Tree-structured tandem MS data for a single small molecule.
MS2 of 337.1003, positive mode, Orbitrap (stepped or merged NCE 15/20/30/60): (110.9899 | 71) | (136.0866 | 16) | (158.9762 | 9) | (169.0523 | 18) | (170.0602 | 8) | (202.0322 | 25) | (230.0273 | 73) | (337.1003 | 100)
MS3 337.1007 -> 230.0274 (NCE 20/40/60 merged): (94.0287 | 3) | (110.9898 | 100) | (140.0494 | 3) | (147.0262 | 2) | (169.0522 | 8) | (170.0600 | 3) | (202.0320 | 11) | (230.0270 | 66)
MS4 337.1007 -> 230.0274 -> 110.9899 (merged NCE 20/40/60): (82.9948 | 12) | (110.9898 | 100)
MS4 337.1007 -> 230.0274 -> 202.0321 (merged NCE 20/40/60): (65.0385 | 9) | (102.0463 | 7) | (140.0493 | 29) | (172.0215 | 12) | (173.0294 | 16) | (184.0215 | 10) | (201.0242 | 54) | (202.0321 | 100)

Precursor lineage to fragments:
C19H17N2O2S+ -(C7H9N)-> C12H8NO2S+ -(C7H5NO)-> C5H3OS+
C19H17N2O2S+ -(C7H9N)-> C12H8NO2S+ -(CO)-> C11H8NOS+
Q: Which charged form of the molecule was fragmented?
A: [M+H]+
Q: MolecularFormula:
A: C19H16N2O2S
Q: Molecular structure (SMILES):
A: N(C(=O)c1cccs1)c1cccc(C(=O)Nc2cccc(C)c2)c1
